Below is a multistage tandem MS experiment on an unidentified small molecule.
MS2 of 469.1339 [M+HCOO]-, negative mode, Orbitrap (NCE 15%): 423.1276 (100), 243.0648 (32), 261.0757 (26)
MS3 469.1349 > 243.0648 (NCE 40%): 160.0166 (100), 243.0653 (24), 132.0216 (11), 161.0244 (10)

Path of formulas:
C21H25O12- -(C7H14O8)-> C14H11O4-
formula	C20H24O10
smiles	CC(C)(O)C1Oc2cc3oc(=O)ccc3cc2C1OC1OC(CO)C(O)C(O)C1O
